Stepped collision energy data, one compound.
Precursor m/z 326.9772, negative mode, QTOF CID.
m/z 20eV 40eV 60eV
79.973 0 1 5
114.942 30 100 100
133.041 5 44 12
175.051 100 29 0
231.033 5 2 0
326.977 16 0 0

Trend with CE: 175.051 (C9H7N2O2-) dominant early, 114.942 (C4ClS-) dominant late.
1. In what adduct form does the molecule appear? [M-H]-
2. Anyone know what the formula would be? C13H10Cl2N2O2S
3. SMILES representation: CC(=O)Nc1cccc(NC(=O)c2cc(Cl)sc2Cl)c1
